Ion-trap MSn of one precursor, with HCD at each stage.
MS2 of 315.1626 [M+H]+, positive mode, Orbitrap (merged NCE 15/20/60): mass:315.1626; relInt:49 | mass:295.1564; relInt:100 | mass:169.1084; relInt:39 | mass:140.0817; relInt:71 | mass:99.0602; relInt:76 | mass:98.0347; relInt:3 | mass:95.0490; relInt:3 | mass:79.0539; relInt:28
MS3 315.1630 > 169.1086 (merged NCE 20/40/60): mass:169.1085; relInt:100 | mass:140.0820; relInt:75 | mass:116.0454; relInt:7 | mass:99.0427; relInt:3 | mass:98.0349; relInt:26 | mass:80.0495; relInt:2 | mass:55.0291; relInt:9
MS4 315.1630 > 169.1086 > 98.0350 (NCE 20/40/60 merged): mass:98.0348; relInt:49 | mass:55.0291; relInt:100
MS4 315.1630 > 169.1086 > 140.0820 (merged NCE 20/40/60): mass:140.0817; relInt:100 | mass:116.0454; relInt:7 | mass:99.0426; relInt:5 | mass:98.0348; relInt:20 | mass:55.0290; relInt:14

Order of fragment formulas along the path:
C14H21F2N4O2+ -(C7H8F2O)-> C7H13N4O+ -(C4H9N)-> C3H4N3O+
C14H21F2N4O2+ -(C7H8F2O)-> C7H13N4O+ -(CH3N)-> C6H10N3O+
{"formula": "C14H20F2N4O2", "smiles": "C1(C(=O)N2CCCC(c3nc(=O)[nH][nH]3)C2)CCC(F)(F)CC1"}
